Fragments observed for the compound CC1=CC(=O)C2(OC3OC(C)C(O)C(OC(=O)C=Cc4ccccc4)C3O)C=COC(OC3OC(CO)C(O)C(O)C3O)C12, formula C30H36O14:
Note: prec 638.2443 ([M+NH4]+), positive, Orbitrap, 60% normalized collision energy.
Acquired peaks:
83.0488 [0.03]
103.0540 [0.31]
109.0645 [0.02]
131.0489 [1.00]
137.0597 [0.02]
